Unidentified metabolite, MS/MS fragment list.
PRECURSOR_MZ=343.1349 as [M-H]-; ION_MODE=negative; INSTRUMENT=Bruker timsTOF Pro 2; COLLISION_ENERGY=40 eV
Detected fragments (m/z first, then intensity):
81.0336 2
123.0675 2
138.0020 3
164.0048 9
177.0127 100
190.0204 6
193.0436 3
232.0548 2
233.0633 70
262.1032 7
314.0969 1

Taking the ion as [M-H]-, the neutral mass is 343.1349 + 1.0073 = 344.1422 Da.
Searched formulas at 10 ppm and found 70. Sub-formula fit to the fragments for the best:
C8H22ClFN10S -0.1 ppm, 100%
C10H19F3N6O4 +0.5 ppm, 100%
C16H20N6OS +0.7 ppm, 100%
C15H24N2O5S +4.6 ppm, 100%
On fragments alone C16H20N6OS and C10H19F3N6O4 are a draw. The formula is C16H20N6OS (+0.7 ppm, RDBE 10).
Interpreting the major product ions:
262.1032 C13H16N3OS-, loss of C3H3N3
177.0127 C8H5N2OS-, loss of C8H14N4
Substructures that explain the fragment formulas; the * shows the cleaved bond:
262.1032 *N1CCN(c2nc3ccc(OCC)cc3s2)CC1
Conclusion: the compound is c12ccc(OCC)cc1sc(N1CCN(Cc3nc[nH]n3)CC1)n2, formula C16H20N6OS.
